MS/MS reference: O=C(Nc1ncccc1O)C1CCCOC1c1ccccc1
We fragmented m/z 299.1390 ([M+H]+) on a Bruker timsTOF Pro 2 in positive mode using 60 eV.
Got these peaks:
94.030=100.0 (C5H4NO+), 137.035=51.8 (C6H5N2O2+), 91.055=31.9 (C7H7+), 115.055=23.1 (C9H7+), 111.056=19.6 (C5H7N2O+), 117.071=13.1 (C9H9+), 128.063=13.0 (C10H8+), 112.040=6.3 (C5H6NO2+)
129.070=5.4 (C10H9+), 93.046=3.8 (C5H5N2+), 105.071=3.7 (C8H9+), 127.055=3.4 (C10H7+), 77.040=3.3 (C6H5+), 130.078=2.5 (C10H10+), 103.055=2.3 (C8H7+)
Ion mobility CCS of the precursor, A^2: 166.1
